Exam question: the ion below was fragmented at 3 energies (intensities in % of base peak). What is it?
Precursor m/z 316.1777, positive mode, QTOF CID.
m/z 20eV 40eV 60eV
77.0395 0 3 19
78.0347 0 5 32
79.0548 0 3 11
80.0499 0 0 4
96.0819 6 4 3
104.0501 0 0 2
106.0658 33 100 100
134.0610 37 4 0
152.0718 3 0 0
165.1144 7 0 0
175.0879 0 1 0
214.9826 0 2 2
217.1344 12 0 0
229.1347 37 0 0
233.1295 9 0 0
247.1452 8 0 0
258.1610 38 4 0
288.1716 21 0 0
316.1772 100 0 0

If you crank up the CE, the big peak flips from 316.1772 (C16H22N5O2+) to 106.0658 (C7H8N+).
{"adduct": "[M+H]+", "formula": "C16H21N5O2", "smiles": "CCc1cccnc1C(=O)N1CCCC(O)(Cn2ccnn2)C1"}
